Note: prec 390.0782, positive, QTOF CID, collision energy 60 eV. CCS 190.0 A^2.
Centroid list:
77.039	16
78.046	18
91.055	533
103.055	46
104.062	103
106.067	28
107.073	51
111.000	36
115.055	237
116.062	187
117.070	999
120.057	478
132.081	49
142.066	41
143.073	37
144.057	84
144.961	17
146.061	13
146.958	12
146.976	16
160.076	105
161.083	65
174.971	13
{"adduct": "[M+H]+", "formula": "C19H17Cl2N3O2", "smiles": "c1ccnn1Cc1ccc(CNC(=O)COc2ccc(Cl)cc2Cl)cc1"}
